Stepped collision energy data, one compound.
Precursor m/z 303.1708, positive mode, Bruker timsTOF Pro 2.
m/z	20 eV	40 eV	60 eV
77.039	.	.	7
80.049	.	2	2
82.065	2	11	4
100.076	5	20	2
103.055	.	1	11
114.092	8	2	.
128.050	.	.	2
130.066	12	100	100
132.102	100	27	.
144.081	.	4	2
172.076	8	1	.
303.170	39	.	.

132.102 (C6H14NO2+) is most intense at low collision energy but is overtaken by 130.066 (C9H8N+) at high collision energy.
{"adduct": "[M+H]+", "formula": "C17H22N2O3", "smiles": "COC1CC(CO)N(C(=O)CCc2ccc3[nH]ccc3c2)C1"}
